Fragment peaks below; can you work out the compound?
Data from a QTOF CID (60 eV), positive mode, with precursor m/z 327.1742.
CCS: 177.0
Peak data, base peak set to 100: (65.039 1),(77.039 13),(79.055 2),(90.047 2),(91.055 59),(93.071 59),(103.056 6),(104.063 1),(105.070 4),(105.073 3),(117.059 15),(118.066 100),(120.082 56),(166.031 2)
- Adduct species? [M+H]+
- Which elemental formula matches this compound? C16H26N2O3S
- What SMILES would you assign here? CC(C)NS(=O)(=O)Cc1ccccc1CNC(=O)C(C)(C)C
